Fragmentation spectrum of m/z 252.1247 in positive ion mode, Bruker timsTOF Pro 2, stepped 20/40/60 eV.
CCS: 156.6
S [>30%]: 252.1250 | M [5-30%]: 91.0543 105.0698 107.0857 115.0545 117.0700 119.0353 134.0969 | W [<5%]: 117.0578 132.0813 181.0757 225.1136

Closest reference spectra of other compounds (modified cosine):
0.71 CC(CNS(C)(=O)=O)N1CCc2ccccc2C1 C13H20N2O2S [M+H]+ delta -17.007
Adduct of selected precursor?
[M+H]+
Neutral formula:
C14H13N5
Exercise: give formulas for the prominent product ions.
115.0545 C9H7+; 107.0857 C8H11+; 91.0543 C7H7+
Resolved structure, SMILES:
c12cn[nH]c1ncnc2N1Cc2ccc(C)cc2C1
